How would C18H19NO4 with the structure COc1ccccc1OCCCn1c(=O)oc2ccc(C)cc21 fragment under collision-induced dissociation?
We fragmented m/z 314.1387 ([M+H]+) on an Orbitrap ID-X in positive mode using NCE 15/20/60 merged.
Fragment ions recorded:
- major: 190.0862
- moderate: 91.0539; 118.0649; 162.0549
- minor: 109.0645
